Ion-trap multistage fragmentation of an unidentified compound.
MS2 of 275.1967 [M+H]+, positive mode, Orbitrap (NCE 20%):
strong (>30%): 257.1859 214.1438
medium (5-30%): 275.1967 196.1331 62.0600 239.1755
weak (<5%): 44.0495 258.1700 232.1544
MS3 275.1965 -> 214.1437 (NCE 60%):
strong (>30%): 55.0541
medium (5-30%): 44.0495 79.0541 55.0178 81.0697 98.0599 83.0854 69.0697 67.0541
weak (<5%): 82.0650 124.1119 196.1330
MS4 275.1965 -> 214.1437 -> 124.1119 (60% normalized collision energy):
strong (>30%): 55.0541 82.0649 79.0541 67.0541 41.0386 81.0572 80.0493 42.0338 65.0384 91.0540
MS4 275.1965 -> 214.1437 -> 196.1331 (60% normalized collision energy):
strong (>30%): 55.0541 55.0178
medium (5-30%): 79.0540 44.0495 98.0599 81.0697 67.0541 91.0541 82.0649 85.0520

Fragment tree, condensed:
C13H27N2O4+ -(C2H7NO)-> C11H20NO3+ -(C3H6O3)-> C8H14N+
C13H27N2O4+ -(C2H7NO)-> C11H20NO3+ -(H2O)-> C11H18NO2+
Formula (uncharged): C13H26N2O4
Elucidated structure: C(CCCCCCC(=O)NCCO)C(=O)NCCO
Structure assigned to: Adelmidrol
